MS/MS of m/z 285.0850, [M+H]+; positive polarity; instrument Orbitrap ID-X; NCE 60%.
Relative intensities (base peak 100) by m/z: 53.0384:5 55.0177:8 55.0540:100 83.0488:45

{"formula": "C13H11F3N2O2", "fragments": "55.0540 C4H7+; 53.0384 C4H5+", "smiles": "CC1CC1c1nc(-c2ccccc2OC(F)(F)F)no1", "name": "5-(2-methylcyclopropyl)-3-[2-(trifluoromethoxy)phenyl]-1,2,4-oxadiazole"}
